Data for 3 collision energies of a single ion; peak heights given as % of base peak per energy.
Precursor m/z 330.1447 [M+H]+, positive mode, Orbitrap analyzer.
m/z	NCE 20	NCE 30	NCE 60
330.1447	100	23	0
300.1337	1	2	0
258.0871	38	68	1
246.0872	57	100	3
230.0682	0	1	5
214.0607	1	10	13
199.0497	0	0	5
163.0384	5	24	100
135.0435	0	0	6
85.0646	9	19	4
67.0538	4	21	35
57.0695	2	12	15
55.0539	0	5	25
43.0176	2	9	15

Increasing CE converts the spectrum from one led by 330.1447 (C17H20N3O4+) to one led by 163.0384 (C9H7O3+).
{"fragments": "258.0871 C13H12N3O3+; 246.0872 C12H12N3O3+; 214.0607 C11H8N3O2+; 163.0384 C9H7O3+; 85.0646 C5H9O+; 67.0538 C5H7+; 57.0695 C4H9+; 55.0539 C4H7+", "formula": "C17H19N3O4", "smiles": "COC(=O)c1ccc(C(=O)Nc2cnn(C3CCOCC3)c2)cc1"}
